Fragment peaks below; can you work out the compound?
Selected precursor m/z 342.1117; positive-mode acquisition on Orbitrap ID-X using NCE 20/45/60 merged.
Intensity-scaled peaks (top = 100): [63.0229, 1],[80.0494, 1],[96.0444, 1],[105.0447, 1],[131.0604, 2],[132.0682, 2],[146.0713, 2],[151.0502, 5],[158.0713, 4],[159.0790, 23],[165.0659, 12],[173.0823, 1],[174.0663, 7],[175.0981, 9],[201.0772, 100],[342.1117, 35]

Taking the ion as [M+H]+, the neutral mass is 342.1117 - 1.0073 = 341.1044 Da.
Formula: C17H16ClN5O, +0.3 ppm, RDBE 12 (one of 38 candidates at 5 ppm).
Consistent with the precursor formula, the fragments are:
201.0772 C10H9N4O+, loss of C7H8ClN
175.0981 C9H11N4+, loss of C8H6ClNO
159.0790 C9H9N3+, loss of C8H8ClN2O
158.0713 C9H8N3+, loss of C8H9ClN2O
Fragment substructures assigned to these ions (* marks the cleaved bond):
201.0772 *C(=O)NCc1ccnc(-n2ccnc2)c1
175.0981 *NCc1ccnc(-n2ccnc2)c1
159.0790 *Cc1ccnc(-n2ccnc2)c1
158.0713 *Cc1ccnc(-n2ccnc2)c1
The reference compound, O=C(NCc1cccc(Cl)c1)NCc1ccnc(-n2ccnc2)c1, has the formula C17H16ClN5O.
